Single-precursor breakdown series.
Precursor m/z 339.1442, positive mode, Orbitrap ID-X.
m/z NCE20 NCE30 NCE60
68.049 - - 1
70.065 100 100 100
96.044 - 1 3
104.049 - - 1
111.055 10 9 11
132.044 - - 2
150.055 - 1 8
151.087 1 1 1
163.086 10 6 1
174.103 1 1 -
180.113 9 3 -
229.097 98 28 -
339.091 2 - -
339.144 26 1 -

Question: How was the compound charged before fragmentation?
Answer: [M+H]+
Question: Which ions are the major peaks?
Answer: 229.097 C13H13N2O2+, 111.055 C5H7N2O+, 70.065 C4H8N+
Question: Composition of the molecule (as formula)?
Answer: C18H18N4O3
Question: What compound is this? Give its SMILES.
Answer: Cc1ccc(OC2CCN(C(=O)Cc3noc4ccccc34)C2)nn1
